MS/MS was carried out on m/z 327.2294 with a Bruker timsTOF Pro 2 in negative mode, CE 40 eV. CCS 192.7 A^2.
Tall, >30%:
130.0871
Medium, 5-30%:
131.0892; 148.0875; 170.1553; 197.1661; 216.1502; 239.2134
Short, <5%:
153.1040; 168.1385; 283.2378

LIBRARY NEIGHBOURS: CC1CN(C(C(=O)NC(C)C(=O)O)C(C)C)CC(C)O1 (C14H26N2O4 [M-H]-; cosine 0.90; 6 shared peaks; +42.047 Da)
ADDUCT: [M-H]-
NEUTRAL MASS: 328.2362
CANDIDATE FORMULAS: C17H32N2O4 (+1.4 ppm), C15H29FN6O (-6.1 ppm), C12H30F2N6O2 (-9.6 ppm); 11 CHNOPSFCl formulas within 10 ppm
FORMULA: C17H32N2O4
FRAGMENTS: 239.2134 C14H27N2O-, 197.1661 C11H21N2O-, 170.1553 C10H20NO-, 168.1385 C10H18NO-, 130.0871 C6H12NO2-
SMILES: CC(C)CC(NC(=O)C(C(C)C)N1CC(C)OC(C)C1)C(=O)O
